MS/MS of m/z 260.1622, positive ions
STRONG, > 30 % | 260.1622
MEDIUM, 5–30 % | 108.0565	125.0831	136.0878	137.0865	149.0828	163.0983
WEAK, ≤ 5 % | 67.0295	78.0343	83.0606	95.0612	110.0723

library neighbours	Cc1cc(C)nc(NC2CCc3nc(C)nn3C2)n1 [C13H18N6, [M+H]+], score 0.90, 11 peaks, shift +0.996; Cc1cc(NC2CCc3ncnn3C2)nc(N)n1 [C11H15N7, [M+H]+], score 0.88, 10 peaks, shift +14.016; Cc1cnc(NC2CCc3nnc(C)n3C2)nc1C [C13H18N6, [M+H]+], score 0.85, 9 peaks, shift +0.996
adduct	[M+H]+
candidate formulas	C12H17N7 (+1.5 ppm), C11H21F4NO (-3.9 ppm), C11H22ClN5 (-5.6 ppm); 8 CHNOPSFCl formulas within 10 ppm
formula	C12H17N7
precursor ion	C12H18N7+
smiles	Cc1cc(NC2CCc3nc(C)nn3C2)nc(N)n1
name	6-methyl-N4-{2-methyl-5H,6H,7H,8H-[1,2,4]triazolo[1,5-a]pyridin-6-yl}pyrimidine-2,4-diamine
instrument	Bruker timsTOF Pro 2
collision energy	20/40/60 eV combined
ccs	168.1
